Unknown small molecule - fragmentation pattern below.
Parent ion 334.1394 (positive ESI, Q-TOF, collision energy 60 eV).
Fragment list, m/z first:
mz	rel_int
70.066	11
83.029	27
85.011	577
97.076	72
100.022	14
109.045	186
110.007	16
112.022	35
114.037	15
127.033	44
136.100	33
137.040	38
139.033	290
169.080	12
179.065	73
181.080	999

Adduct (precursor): [M+H]+
Anyone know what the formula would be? C17H20FN3OS
Translate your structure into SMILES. Cc1ccc(F)cc1C(=O)NCCc1csc(N2CCCC2)n1
Which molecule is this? 5-fluoro-2-methyl-N-{2-[2-(pyrrolidin-1-yl)-1,3-thiazol-4-yl]ethyl}benzamide
